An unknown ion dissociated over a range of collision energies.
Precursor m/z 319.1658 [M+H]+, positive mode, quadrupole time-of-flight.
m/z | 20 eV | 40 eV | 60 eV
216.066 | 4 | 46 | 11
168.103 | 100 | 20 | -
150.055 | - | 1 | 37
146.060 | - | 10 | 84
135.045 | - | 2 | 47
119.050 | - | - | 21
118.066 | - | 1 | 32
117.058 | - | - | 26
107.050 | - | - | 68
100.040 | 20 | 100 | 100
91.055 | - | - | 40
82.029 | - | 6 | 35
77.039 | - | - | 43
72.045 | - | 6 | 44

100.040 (C4H6NO2+) becomes the base peak at high energy, while 168.103 (C9H14NO2+) holds that role at low energy.
Elemental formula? C17H22N2O4
What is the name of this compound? 3-[3-(cyclopentylcarbamoyl)propanamido]-4-methylbenzoic acid
Structure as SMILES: C1CCC(NC(=O)CCC(=O)Nc2cc(C(=O)O)ccc2C)C1
